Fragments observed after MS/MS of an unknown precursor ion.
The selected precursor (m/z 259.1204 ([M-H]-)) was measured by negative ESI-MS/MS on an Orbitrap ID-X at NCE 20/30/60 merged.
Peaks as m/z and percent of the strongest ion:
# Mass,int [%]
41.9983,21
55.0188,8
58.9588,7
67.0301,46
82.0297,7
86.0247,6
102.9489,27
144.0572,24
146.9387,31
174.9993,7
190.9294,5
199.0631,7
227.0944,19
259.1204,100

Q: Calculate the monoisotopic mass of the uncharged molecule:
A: 260.1273
Q: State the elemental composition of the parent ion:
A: C13H15N4O2-
Q: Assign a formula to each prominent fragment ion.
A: 227.0944 C12H11N4O-, 144.0572 C8H6N3-, 67.0301 C3H3N2-, 55.0188 C3H3O-, 41.9983 CNO-
Q: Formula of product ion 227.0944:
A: C12H11N4O-
Q: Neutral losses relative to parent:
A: CH4O (methanol) to 227.0944
Q: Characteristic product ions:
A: 41.9983 = cyanate
Q: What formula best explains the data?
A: C13H16N4O2
Q: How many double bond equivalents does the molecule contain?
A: 8
Q: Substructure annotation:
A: amide; methoxy; pyridine; imidazole
Q: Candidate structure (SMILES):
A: COC(C)C(=O)NCc1ccnc(-n2ccnc2)c1
